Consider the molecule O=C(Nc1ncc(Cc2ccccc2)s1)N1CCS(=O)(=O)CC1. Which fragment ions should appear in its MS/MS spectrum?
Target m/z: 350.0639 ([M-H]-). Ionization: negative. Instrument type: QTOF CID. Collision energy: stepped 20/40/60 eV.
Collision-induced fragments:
ion 97.994: 62
ion 134.028: 91 (C4H8NO2S-)
ion 189.049: 100 (C10H9N2S-)
ion 286.102: 17 (C15H16N3OS-)
ion 350.063: 93 (C15H16N3O3S2-)
Ion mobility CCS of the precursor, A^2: 199.3
